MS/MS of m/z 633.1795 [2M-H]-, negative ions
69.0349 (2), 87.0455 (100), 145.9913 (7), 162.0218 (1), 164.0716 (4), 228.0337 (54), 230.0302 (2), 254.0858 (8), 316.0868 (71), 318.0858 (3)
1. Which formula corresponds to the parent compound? C13H19NO6S
2. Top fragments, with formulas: 316.0868 C13H18NO6S-; 228.0337 C9H10NO4S-; 87.0455 C4H7O2-
3. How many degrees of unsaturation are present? 5
4. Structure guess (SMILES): CC(C)(C(=O)O)C1(O)CCN(S(=O)(=O)c2ccoc2)CC1
5. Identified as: 2-[1-(furan-3-sulfonyl)-4-hydroxypiperidin-4-yl]-2-methylpropanoic acid
6. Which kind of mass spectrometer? Bruker timsTOF Pro 2
7. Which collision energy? 60 eV
8. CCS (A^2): 239.1
